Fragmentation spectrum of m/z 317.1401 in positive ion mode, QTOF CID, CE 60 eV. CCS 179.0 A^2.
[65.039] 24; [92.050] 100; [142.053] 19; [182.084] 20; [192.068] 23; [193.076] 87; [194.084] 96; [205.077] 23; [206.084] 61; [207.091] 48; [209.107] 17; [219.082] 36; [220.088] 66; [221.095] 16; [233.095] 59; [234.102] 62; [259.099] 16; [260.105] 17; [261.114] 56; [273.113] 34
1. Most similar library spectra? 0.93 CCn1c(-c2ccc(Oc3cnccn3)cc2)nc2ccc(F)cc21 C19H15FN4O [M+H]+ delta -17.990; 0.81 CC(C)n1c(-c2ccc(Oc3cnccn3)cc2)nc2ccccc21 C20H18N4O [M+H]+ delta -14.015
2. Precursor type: [M+H]+
3. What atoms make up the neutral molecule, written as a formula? C19H16N4O
4. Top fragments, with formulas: 206.084 C14H10N2+, 194.084 C13H10N2+, 193.076 C13H9N2+
5. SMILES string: c1cccc2c1nc(-c1ccc(Oc3cnccn3)cc1)n2CC
6. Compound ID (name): 1-ethyl-2-[4-(pyrazin-2-yloxy)phenyl]-1H-1,3-benzodiazole
